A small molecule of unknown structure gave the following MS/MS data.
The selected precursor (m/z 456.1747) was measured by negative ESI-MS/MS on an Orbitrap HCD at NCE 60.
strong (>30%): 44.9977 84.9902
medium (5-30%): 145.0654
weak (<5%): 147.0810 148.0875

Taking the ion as [M+HCOO]-, the neutral mass is 456.1747 - 44.9982 = 411.1765 Da.
Formula: C20H24F3N3O3, -1.2 ppm, RDBE 9 (one of 56 candidates at 5 ppm).
Annotated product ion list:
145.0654 C10H9O-, loss of C11H16F3N3O4
84.9902 CF3O-, loss of C20H25N3O4
Proposed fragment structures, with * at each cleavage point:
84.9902 *OC(F)(F)F
On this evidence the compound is 3-(1,5-dimethyl-1H-pyrazol-4-yl)-N-{4-[3-(trifluoromethoxy)phenyl]oxan-4-yl}propanamide (C20H24F3N3O3), SMILES C1CC(NC(=O)CCc2cnn(C)c2C)(c2cccc(OC(F)(F)F)c2)CCO1.
